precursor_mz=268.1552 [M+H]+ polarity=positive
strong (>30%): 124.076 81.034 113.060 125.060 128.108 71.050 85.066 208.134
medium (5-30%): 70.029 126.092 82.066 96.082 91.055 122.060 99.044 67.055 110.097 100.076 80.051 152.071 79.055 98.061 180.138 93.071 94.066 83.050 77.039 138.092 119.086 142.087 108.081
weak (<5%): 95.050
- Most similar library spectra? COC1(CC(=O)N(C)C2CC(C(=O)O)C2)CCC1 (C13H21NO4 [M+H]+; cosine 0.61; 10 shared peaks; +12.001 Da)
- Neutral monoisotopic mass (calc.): 267.1471
- State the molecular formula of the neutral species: C14H21NO4
- MS2 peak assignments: 124.076 C7H10NO+, 113.060 C6H9O2+, 81.034 C5H5O+
- Double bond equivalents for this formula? 5
- Enter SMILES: COC(=O)C1CCC1C(=O)N1CCOCC2(CC2)C1
- Instrument: Bruker timsTOF Pro 2
- CE: 40 eV
- CCS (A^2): 159.7
